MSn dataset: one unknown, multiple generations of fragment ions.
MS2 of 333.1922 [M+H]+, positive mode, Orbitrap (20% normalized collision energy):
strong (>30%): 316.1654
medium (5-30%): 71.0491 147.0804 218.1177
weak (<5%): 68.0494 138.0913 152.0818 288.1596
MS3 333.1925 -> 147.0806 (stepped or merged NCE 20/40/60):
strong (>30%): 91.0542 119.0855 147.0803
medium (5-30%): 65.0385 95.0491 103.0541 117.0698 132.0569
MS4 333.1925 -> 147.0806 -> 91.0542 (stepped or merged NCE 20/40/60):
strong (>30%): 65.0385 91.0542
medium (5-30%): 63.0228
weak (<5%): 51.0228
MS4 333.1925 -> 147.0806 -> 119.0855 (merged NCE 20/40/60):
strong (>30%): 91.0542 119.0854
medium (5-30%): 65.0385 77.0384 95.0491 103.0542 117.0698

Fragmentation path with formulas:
C17H25N4O3+ -(C7H14N4O2)-> C10H11O+ -(C3H4O)-> C7H7+
C17H25N4O3+ -(C7H14N4O2)-> C10H11O+ -(CO)-> C9H11+
formula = C17H24N4O3
smiles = Cc1ccccc1OCC(O)Cn1cc(C(N)C2CCCO2)nn1
